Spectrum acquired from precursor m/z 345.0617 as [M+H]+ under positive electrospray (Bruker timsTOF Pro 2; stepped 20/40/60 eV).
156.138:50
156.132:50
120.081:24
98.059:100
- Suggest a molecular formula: C14H18BrFN2O2
- Title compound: N-[(2-bromo-4-fluorophenyl)methyl]-4-ethylmorpholine-2-carboxamide
- Structure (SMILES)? CCN1CCOC(C(=O)NCc2ccc(F)cc2Br)C1
